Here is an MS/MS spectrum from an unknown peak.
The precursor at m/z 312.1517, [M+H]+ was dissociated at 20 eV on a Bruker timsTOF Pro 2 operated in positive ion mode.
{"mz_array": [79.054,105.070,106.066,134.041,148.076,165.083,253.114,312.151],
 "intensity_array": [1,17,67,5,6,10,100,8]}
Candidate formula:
C18H18FN3O
What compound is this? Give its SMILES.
CN(Cc1ccc(F)c(C#N)c1)C(CC(N)=O)c1ccccc1
Exam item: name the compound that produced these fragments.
3-{[(3-cyano-4-fluorophenyl)methyl](methyl)amino}-3-phenylpropanamide
